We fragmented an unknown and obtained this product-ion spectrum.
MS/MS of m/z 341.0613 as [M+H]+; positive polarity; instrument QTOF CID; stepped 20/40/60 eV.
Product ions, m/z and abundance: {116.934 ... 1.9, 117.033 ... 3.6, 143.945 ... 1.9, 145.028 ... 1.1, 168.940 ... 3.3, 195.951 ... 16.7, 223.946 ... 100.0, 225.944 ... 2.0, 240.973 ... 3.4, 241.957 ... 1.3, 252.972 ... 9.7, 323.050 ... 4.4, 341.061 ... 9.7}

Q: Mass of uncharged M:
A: 340.0535
Q: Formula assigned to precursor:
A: C13H18BrN4O2+
Q: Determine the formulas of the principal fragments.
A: 323.050 C13H16BrN4O+; 252.972 C8H6BrN4O+; 240.973 C7H6BrN4O+; 223.946 C7H3BrN3O+; 195.951 C6H3BrN3+
Q: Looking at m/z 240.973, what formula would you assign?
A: C7H6BrN4O+
Q: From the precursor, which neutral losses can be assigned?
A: H2O (water) to 323.050
Q: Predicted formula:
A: C13H17BrN4O2
Q: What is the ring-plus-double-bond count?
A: 7
Q: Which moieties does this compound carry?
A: amide, alcohol, pyrazole, pyrimidine, aryl bromide
Q: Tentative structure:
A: CC(C)(C)C(O)CNC(=O)c1cnn2cc(Br)cnc12
Q: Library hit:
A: 6-bromo-N-(2-hydroxy-3,3-dimethylbutyl)pyrazolo[1,5-a]pyrimidine-3-carboxamide
